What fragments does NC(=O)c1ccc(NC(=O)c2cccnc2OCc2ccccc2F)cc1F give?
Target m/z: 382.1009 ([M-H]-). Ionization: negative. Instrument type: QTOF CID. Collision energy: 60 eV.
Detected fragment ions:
{75.0249, 44}, {92.0148, 36}, {95.0311, 52}, {102.0353, 4} [C7H4N-], {110.0416, 99} [C6H5FN-], {135.0358, 4} [C7H4FN2-], {135.0392, 6}, {152.0501, 4} [C11H6N-], {153.0470, 40} [C7H6FN2O-], {201.0463, 21}, {229.0412, 40}, {244.0485, 4}, {244.0530, 11} [C12H7FN3O2-], {254.0369, 64} [C13H5FN3O2-], {272.0491, 100} [C13H7FN3O3-]
CCS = 191.3
